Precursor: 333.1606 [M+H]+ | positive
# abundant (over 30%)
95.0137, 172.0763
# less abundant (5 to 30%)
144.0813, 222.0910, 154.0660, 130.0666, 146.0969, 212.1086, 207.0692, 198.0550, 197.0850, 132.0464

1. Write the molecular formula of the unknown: C21H20N2O2
2. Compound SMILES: CC1CC(N(C(=O)c2ccco2)c2ccccc2)c2ccccc2N1
3. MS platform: Bruker timsTOF Pro 2
4. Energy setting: 40 eV
5. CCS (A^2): 256.9
